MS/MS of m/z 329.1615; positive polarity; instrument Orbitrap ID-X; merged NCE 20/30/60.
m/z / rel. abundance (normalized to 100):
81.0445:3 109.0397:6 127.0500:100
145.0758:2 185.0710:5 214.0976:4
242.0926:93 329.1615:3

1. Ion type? [M+H]+
2. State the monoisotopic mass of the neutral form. 328.1535
3. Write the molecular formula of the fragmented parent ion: C17H21N4O3+
4. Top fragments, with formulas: 242.0926 C13H12N3O2+; 214.0976 C12H12N3O+; 185.0710 C11H9N2O+; 109.0397 C5H5N2O+
5. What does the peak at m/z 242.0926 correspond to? C13H12N3O2+
6. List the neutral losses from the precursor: C4H9NO (morpholine) to 242.0926
7. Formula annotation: C17H20N4O3
8. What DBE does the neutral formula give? 10
9. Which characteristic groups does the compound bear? amide, benzene ring, morpholine, imidazole
10. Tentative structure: Cc1ccc(NC(=O)c2cn(C)cn2)cc1C(=O)N1CCOCC1
